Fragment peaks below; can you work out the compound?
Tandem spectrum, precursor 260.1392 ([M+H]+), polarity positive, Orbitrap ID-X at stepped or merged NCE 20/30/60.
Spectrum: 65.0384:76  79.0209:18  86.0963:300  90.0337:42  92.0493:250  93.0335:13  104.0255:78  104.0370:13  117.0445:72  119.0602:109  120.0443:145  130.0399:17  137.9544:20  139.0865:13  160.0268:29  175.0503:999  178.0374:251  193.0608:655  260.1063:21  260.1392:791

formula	C14H17N3O2
groups	amide, methoxy, benzene ring, piperidine, pyrazole
smiles	COc1cccc2c(C(=O)N3CCCCC3)n[nH]c12
